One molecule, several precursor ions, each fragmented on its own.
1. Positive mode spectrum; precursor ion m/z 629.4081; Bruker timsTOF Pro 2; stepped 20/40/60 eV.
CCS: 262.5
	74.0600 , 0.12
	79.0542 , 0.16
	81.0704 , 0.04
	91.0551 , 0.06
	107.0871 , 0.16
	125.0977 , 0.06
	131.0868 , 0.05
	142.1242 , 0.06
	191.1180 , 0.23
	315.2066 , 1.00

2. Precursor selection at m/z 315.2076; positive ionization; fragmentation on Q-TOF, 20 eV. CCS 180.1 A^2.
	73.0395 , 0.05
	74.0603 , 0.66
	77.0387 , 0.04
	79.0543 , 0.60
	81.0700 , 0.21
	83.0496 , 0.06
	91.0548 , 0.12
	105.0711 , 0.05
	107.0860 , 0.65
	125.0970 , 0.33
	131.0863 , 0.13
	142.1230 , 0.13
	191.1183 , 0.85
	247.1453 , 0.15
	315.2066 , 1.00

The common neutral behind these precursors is 314.2004 from 629.4081 as [2M+H]+; 314.2003 from 315.2076 as [M+H]+.
formula: C19H26N2O2
fragments: from the [M+H]+ precursor, 191.1183 C11H15N2O+, 125.0970 C8H13O+, 107.0860 C8H11+, 79.0543 C6H7+, 74.0603 C3H8NO+
name: 1-(2-cyclopropyloxan-4-yl)-3-[(2,3-dihydro-1H-inden-5-yl)methyl]urea
smiles: O=C(NCc1ccc2c(c1)CCC2)NC1CCOC(C2CC2)C1
